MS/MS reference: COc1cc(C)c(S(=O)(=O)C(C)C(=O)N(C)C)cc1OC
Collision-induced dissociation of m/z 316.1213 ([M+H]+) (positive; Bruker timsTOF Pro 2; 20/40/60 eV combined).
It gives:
BEGIN PEAKS
152.084 / 100
137.060 / 34
179.108 / 21
109.066 / 21
100.077 / 14
91.055 / 13
72.081 / 9
151.076 / 7
94.042 / 6
81.070 / 6
107.050 / 6
164.084 / 6
79.055 / 4
164.039 / 4
136.053 / 4
77.039 / 3
END PEAKS
CCS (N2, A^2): 170.3
